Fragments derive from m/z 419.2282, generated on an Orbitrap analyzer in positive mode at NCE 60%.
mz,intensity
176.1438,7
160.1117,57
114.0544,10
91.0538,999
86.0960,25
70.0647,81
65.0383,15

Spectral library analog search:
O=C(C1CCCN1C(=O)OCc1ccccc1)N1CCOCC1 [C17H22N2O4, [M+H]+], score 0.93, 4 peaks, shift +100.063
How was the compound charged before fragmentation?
[M+H]+
Possible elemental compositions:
C19H32F2N4O2S (-1.1 ppm), C21H30N4O5 (-1.7 ppm), C18H36F2O6S (+2.0 ppm), C18H31FN4O6 (-4.4 ppm); 50 CHNOPSFCl formulas within 5 ppm
Q: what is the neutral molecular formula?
C21H30N4O5
Annotated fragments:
160.1117 C11H14N+; 91.0538 C7H7+; 70.0647 C4H8N+
Which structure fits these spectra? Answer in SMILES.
CC(C)CC(NC(=O)C1CCCN1C(=O)OCc1ccccc1)C(=O)NCC(N)=O
Substance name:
Z-Pro-leu-gly-NH2
